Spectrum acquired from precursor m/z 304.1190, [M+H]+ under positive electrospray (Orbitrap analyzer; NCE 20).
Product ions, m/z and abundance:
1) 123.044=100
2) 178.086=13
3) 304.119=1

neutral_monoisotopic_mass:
303.1107
Elemental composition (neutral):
C16H17NO5
What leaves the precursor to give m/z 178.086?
C6H6O3
Any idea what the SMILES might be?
Cc1cc(C(=O)N2CC(Oc3cc(C)oc(=O)c3)C2)c(C)o1
